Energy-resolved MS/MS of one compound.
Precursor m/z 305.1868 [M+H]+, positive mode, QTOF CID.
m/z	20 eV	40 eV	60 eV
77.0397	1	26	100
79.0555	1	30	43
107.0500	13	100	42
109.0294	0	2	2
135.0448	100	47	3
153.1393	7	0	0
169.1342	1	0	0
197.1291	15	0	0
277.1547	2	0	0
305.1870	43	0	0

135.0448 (C8H7O2+) rules the low-energy spectrum, and 77.0397 (C6H5+) rules the high-energy one.
{"fragments": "197.1291 C10H17N2O2+; 135.0448 C8H7O2+; 107.0500 C7H7O+; 79.0555 C6H7+; 77.0397 C6H5+", "formula": "C17H24N2O3", "smiles": "CN(C)C(=O)CC1CCN(C(=O)c2ccoc2C2CC2)CC1"}
